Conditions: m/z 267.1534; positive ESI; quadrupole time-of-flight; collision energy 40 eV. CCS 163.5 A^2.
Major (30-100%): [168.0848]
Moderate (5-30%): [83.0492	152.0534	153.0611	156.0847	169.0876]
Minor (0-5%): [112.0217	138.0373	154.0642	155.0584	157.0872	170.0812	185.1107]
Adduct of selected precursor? [M+H]+
neutral_monoisotopic_mass: 266.1453
Deduce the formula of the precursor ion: C14H23N2OS+
Note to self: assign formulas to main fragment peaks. 168.0848 C9H14NS+; 156.0847 C8H14NS+; 153.0611 C8H11NS+; 152.0534 C8H10NS+; 83.0492 C5H7O+
Q: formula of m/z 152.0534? C8H10NS+
What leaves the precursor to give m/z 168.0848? C5H9NO
From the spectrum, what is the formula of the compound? C14H22N2OS
Degree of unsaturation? 5
Which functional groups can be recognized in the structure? amide; thiazole
Structural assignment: CC1CC1C(=O)NCCc1nc(C(C)(C)C)cs1
